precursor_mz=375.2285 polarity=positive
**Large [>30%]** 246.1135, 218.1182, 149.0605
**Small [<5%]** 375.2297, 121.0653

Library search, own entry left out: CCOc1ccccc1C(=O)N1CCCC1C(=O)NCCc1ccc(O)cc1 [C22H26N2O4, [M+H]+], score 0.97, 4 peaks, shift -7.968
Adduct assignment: [M+H]+
Give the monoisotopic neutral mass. 374.2206
Candidate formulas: C21H30N2O4 (+1.8 ppm), C11H29ClF2N10 (-5.6 ppm), C20H33F2O2P (+6.9 ppm), C18H32ClFN4O (-9.7 ppm); 42 CHNOPSFCl formulas within 10 ppm
Which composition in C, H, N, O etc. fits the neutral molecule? C21H30N2O4
Which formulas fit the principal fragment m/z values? 246.1135 C14H16NO3+, 218.1182 C13H16NO2+, 149.0605 C9H9O2+
What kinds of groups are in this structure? amide, methoxy, benzene ring, pyrrolidine
What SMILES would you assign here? CCOc1ccccc1C(=O)N1CCCC1C(=O)N1CCCC(OC)CC1
Best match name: 1-[1-(2-ethoxybenzoyl)pyrrolidine-2-carbonyl]-4-methoxyazepane
Instrument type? Bruker timsTOF Pro 2
Which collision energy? 20 eV
CCS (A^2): 187.2
